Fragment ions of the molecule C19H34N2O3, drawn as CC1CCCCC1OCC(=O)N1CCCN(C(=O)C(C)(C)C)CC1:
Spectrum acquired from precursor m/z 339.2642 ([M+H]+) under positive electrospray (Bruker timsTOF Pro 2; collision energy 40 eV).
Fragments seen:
ProductMz  Rel. Int.  Ion
159.1132  999  C7H15N2O2+
116.0709  379  C5H10NO2+
97.1012  344  C7H13+
101.1075  265  C5H13N2+
243.1711  158  C12H23N2O3+
141.1025  78  C7H13N2O+
99.0921  60  C5H11N2+
88.0389  41  C3H6NO2+
69.0694  30  C5H9+
